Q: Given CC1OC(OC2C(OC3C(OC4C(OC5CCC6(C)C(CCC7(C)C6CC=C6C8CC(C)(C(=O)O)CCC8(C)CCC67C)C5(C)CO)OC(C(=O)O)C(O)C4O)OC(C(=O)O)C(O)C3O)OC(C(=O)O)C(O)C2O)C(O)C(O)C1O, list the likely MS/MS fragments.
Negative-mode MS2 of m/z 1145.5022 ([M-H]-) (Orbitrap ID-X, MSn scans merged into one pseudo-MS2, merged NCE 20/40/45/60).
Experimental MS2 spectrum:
[41.0031, 134] (C2HO-),
[43.0188, 70] (C2H3O-),
[44.9980, 60] (CHO2-),
[55.0188, 92] (C3H3O-),
[57.0344, 104] (C3H5O-),
[59.0137, 338] (C2H3O2-),
[71.0137, 1000] (C3H3O2-),
[72.9929, 642] (C2HO3-),
[73.0294, 30] (C3H5O2-),
[84.0216, 28] (C4H4O2-),
[85.0294, 409] (C4H5O2-),
[89.0243, 89] (C3H5O3-),
[99.0084, 58] (C4H3O3-),
[101.0244, 32] (C4H5O3-),
[113.0243, 226] (C5H5O3-),
[115.0036, 65] (C4H3O4-),
[133.0140, 63] (C4H5O5-),
[321.0807, 125],
[339.0902, 55]
